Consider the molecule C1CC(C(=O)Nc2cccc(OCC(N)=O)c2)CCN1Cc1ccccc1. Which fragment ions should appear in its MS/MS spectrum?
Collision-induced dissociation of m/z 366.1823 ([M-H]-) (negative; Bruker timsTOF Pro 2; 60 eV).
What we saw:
+++ (30-100%): 108.0458,134.0243. ++ (5-30%): 107.0614. + (0-5%): 91.0187,107.0371,217.0993.
Collision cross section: 201.5
